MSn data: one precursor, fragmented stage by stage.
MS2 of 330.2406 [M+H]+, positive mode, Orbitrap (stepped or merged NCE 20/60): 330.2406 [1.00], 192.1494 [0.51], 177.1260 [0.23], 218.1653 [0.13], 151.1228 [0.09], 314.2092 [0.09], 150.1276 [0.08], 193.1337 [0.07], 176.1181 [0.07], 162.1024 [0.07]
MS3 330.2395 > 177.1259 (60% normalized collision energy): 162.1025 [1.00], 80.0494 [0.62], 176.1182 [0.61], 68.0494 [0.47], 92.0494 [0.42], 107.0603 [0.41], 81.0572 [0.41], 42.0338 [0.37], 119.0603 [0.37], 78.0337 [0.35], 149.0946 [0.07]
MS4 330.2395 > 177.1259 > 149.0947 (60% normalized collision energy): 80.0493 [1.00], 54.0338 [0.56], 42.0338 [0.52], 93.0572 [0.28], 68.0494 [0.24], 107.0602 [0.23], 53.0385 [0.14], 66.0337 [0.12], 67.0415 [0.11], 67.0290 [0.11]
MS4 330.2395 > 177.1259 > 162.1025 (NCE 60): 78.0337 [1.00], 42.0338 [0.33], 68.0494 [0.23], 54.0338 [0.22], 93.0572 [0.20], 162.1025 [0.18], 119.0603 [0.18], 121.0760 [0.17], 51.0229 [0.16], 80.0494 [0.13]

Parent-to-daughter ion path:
C17H28N7+ -(C7H13N4)-> C10H15N3+ -(C2H4)-> C8H11N3+
C17H28N7+ -(C7H13N4)-> C10H15N3+ -(CH3)-> C9H12N3+
1. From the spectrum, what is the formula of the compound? C17H27N7
2. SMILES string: Cc1nc(N2CCN(CCn3nccn3)CC2)cc(C(C)(C)C)n1
3. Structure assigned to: 4-tert-butyl-2-methyl-6-{4-[2-(2H-1,2,3-triazol-2-yl)ethyl]piperazin-1-yl}pyrimidine
